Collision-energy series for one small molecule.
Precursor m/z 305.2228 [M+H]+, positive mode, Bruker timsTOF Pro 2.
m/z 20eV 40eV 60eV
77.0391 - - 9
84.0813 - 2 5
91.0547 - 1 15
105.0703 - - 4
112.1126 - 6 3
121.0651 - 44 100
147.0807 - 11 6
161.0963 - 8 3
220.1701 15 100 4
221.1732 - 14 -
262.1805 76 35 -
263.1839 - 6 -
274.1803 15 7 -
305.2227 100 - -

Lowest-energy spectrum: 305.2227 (C18H29N2O2+) on top. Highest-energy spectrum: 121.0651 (C8H9O+) on top.
Q: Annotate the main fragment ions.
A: 274.1803 C17H24NO2+, 262.1805 C16H24NO2+, 220.1701 C14H22NO+, 147.0807 C10H11O+, 121.0651 C8H9O+, 91.0547 C7H7+
Q: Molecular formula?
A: C18H28N2O2
Q: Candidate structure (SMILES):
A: CNCCC(=O)N1CCC(CCc2ccc(OC)cc2)CC1
Q: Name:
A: 1-{4-[2-(4-methoxyphenyl)ethyl]piperidin-1-yl}-3-(methylamino)propan-1-one
